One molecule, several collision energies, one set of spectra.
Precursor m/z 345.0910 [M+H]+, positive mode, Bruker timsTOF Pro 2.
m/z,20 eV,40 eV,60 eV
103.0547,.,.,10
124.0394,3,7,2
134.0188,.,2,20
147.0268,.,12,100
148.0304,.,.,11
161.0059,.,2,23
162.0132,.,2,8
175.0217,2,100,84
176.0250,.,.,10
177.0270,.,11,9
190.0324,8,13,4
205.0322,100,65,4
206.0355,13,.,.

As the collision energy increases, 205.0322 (C11H9O2S+) gives way to 147.0268 (C9H7S+) as the dominant ion.
Suggest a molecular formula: C17H16N2O4S. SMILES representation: COC(=O)c1sc2ccccc2c1CNC(=O)Cc1cc(C)on1.
